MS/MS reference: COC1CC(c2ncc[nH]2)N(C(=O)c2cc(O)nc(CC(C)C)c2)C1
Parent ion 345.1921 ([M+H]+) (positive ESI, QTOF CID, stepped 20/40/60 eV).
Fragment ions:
345.1927 767 C18H25N4O3+
313.1669 25 C17H21N4O2+
251.1398 90 C13H19N2O3+
246.1249 26
245.1294 22 C14H17N2O2+
219.1136 65 C12H15N2O2+
178.0869 233 C10H12NO2+
176.0590 23 C9H8N2O2+
150.0919 48 C9H12NO+
119.0609 999 C7H7N2+
108.0449 27 C6H6NO+
95.0609 95 C5H7N2+
94.0292 146 C5H4NO+
84.0816 37 C5H10N+
78.0347 51 C5H4N+
